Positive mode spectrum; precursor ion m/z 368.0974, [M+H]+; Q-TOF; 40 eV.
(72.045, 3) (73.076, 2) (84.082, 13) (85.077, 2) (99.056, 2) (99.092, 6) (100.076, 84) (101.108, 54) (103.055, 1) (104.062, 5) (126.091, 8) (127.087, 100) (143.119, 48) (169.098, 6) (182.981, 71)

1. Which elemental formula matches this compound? C16H22BrN3O2
2. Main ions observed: 182.981 C8H8Br+, 127.087 C6H11N2O+, 100.076 C5H10NO+
3. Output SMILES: N1(C(=O)NCc2cc(C)ccc2Br)CCCN(C(C)=O)CC1
